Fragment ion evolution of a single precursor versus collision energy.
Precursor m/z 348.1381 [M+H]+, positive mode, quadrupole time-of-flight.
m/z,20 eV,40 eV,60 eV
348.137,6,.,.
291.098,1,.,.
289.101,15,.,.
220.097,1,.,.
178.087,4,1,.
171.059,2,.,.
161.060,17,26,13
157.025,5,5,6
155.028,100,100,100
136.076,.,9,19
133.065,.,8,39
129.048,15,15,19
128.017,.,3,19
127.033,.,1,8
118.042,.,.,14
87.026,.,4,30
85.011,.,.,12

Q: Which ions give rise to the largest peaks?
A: 289.101 C15H17N2O2S+; 161.060 C10H9O2+; 155.028 C6H7N2OS+; 136.076 C8H10NO+; 133.065 C9H9O+; 129.048 C5H9N2S+
Q: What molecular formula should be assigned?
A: C17H21N3O3S
Q: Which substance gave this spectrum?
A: N-(4,5-dimethyl-1,3-thiazol-2-yl)-3-acetamido-3-(4-methoxyphenyl)propanamide
Q: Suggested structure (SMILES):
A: Cc1nc(NC(=O)CC(NC(C)=O)c2ccc(OC)cc2)sc1C
